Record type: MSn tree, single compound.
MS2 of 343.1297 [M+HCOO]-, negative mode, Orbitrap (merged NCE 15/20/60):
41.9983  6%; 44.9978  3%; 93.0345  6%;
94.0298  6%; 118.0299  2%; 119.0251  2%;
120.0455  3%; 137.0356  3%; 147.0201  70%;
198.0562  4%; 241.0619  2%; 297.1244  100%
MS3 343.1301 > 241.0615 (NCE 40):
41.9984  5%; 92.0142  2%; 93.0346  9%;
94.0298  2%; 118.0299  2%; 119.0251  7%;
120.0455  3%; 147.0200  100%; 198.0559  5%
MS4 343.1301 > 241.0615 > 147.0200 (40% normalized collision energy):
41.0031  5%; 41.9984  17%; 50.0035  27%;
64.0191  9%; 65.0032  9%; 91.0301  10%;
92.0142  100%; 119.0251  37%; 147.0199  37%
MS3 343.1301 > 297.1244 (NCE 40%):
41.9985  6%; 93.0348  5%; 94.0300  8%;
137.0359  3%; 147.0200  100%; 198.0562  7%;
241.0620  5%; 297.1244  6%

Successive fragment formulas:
C18H19N2O5- -(C5H10O2)-> C13H9N2O3- -(C6H6O)-> C7H3N2O2-
C18H19N2O5- -(CH2O2)-> C17H17N2O3-
What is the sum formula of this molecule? C17H18N2O3. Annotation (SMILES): CC1(C)CC(NC(=O)c2cc[nH]c(=O)c2)c2ccccc2O1.
